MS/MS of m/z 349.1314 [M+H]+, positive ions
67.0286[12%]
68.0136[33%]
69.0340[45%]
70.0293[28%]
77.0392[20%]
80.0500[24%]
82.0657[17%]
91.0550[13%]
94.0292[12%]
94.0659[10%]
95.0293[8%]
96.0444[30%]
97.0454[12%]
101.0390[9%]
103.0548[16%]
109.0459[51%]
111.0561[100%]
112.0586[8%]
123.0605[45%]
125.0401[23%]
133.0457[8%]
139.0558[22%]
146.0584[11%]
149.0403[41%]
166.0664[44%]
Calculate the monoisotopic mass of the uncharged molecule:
348.1234
Formula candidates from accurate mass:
C16H17FN4O4 (+2.1 ppm), C12H22ClN6O2P (+3.1 ppm), C13H17N8O2P (+8.4 ppm); 88 CHNOPSFCl formulas within 10 ppm
Deduce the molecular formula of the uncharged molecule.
C16H17FN4O4
What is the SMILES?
C1CN(C(=O)c2cn(C3COCC3O)nn2)Cc2c(F)cccc2O1
MS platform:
Bruker timsTOF Pro 2
Collision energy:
60 eV
Collision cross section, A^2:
175.0
